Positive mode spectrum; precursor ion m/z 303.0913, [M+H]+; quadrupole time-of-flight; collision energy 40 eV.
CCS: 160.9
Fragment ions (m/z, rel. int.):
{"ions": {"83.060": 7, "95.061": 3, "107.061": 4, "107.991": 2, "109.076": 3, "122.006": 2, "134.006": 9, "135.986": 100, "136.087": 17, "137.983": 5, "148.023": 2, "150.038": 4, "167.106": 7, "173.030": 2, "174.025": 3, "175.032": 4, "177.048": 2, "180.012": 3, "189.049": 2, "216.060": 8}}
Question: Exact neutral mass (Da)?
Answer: 302.0837
Question: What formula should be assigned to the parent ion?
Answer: C14H15N4O2S+
Question: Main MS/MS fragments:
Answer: 136.087 C7H10N3+, 135.986 C6H2NOS+, 134.006 C7H4NS+
Question: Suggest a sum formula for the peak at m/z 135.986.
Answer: C6H2NOS+
Question: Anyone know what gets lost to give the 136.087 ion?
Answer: C7H5NO2S
Question: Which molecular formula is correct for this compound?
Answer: C14H14N4O2S
Question: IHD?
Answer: 10
Question: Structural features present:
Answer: amide; nitrile; morpholine; thiophene; pyrazole
Question: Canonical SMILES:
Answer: C(=O)(c1sccc1C#N)N1CCOC(c2cnn(C)c2)C1
Question: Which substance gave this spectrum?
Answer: 2-[2-(1-methyl-1H-pyrazol-4-yl)morpholine-4-carbonyl]thiophene-3-carbonitrile
